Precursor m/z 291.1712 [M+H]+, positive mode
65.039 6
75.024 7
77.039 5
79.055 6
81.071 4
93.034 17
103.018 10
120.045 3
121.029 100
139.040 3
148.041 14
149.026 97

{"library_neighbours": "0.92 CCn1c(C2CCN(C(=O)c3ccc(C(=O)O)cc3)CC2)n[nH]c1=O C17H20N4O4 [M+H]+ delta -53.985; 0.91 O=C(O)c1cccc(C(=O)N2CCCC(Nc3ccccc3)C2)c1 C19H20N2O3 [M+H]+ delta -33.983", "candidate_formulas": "C16H22N2O3 (+3.0 ppm), C15H27ClO3 (-3.3 ppm), C9H19FN8O2 (+8.4 ppm); 15 CHNOPSFCl formulas within 10 ppm", "formula": "C16H22N2O3", "precursor_ion": "C16H23N2O3+", "fragments": "148.041 C8H6NO2+; 121.029 C7H5O2+; 103.018 C7H3O+; 93.034 C6H5O+; 75.024 C6H3+", "groups": "carboxylic acid; amide; primary amine; benzene ring", "smiles": "NCC(NC(=O)c1ccc(C(=O)O)cc1)C1CCCCC1", "instrument": "Bruker timsTOF Pro 2", "collision_energy": "60 eV", "ccs": "178.0"}
